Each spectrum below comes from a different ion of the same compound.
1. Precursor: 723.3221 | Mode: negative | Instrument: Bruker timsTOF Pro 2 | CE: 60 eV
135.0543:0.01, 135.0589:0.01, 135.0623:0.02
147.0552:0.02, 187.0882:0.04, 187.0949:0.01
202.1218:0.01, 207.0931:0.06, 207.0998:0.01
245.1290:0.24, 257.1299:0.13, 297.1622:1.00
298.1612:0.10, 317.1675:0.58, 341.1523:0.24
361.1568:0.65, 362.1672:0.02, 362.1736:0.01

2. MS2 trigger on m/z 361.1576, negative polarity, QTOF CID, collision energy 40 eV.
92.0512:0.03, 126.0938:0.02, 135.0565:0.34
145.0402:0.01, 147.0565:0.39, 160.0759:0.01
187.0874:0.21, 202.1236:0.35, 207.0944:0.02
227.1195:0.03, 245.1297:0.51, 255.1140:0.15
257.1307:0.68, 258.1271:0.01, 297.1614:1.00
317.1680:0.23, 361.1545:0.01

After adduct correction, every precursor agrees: 362.1647 from 723.3221 as [2M-H]-; 362.1649 from 361.1576 as [M-H]-.
- Neutral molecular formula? C19H23FN2O4
- Assign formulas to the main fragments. from the [M-H]- precursor, 297.1614 C18H21N2O2-, 245.1297 C14H17N2O2-, 202.1236 C13H16NO-, 147.0565 C8H7N2O-, 135.0565 C7H7N2O-
- Structure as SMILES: O=C(Nc1cccc(C(=O)N2CCC(F)(C(=O)O)C2)c1)C1CCCCC1
